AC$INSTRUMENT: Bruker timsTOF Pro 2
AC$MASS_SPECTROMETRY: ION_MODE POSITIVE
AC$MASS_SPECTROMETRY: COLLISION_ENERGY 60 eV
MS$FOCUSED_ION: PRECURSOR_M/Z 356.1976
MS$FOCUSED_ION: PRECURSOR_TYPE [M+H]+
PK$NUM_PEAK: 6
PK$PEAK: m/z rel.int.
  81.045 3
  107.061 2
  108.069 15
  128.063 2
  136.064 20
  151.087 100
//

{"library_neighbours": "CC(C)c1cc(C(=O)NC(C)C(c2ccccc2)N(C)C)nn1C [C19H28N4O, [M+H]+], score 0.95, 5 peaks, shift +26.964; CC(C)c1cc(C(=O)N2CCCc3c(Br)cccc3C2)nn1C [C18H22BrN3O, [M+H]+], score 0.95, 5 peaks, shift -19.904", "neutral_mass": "355.1896", "formula": "C20H25N3O3", "smiles": "C1CC(C(=O)O)(c2ccccc2)CCN1C(=O)c1cc(C(C)C)n(C)n1"}
